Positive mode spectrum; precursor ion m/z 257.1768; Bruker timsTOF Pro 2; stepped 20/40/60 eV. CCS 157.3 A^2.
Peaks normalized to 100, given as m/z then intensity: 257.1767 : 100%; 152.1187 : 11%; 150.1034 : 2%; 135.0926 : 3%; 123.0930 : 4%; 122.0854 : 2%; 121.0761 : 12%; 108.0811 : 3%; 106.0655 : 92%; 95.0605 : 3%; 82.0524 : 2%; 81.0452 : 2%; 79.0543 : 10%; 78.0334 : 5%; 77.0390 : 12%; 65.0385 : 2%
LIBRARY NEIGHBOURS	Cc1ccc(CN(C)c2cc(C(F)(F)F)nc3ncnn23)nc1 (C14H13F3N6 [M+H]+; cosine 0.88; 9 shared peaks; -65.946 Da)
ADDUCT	[M+H]+
FORMULA	C15H20N4
PRECURSOR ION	C15H21N4+
FRAGMENTS	152.1187 C8H14N3+; 123.0930 C7H11N2+; 121.0761 C7H9N2+; 108.0811 C7H10N+; 106.0655 C7H8N+; 79.0543 C6H7+; 78.0334 C5H4N+; 77.0390 C6H5+
SMILES	Cc1ncccc1CNCC1CCc2nccn2C1
NAME	({5H,6H,7H,8H-imidazo[1,2-a]pyridin-6-yl}methyl)[(2-methylpyridin-3-yl)methyl]amine
